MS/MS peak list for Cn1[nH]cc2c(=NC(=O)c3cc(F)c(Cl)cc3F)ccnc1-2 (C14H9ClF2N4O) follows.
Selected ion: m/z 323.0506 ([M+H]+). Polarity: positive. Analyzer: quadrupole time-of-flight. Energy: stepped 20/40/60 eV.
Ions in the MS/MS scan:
- High (30-100%): 146.9813, 150.0668, 174.9772, 323.0515
- Mid (5-30%): 96.9844, 149.0830
- Low (0-5%): 112.0123, 173.9920
Ion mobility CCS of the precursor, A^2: 168.2
